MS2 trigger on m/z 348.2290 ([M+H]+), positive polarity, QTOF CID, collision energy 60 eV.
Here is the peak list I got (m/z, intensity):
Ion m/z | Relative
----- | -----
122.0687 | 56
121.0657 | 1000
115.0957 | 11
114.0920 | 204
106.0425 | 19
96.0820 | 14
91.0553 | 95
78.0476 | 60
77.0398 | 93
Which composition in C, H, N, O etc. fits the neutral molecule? C19H29N3O3
Assigned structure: O=C(CN1CCC(O)CC1)N1CCN(Cc2ccc(OC)cc2)CC1
Which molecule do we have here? 2-(4-hydroxypiperidin-1-yl)-1-{4-[(4-methoxyphenyl)methyl]piperazin-1-yl}ethan-1-one
